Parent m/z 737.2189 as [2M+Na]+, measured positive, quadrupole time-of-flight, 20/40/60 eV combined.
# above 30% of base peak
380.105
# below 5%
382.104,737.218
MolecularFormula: C18H19N3O3S
